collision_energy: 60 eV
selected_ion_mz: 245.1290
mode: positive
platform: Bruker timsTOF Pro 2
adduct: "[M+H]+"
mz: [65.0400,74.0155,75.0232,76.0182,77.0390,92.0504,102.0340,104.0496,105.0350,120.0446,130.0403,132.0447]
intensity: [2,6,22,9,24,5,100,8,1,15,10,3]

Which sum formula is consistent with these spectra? C14H16N2O2. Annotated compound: 2-(2-cyanophenoxy)-N-cyclopentylacetamide. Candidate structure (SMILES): N#Cc1ccccc1OCC(=O)NC1CCCC1.
